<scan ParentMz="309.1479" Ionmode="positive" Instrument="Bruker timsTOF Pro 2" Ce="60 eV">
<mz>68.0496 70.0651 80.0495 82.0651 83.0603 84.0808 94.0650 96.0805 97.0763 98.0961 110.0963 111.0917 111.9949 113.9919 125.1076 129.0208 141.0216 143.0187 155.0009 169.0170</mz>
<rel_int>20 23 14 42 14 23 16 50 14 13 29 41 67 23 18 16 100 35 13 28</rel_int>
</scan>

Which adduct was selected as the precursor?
[M+H]+
Q: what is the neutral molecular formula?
C15H21ClN4O
Structure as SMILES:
O=C(CN1CCCN(C2CC2)CC1)Nc1ccc(Cl)cn1
